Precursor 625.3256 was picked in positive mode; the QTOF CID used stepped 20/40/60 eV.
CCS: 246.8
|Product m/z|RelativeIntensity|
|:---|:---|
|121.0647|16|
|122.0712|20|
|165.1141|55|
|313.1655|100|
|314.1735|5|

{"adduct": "[2M+H]+", "formula": "C17H20N4O2", "precursor_ion": "C34H41N8O4+", "smiles": "COc1cccc(CC(=O)N2CCN(c3ncccn3)CC2)c1"}
